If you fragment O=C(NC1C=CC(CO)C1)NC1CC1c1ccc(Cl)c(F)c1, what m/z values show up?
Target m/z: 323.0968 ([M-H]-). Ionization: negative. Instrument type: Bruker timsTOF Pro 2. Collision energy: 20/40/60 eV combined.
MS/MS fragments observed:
(184.0331,100)
(128.9898,16)
(128.0503,8)
(138.0555,7)
(323.0967,3)
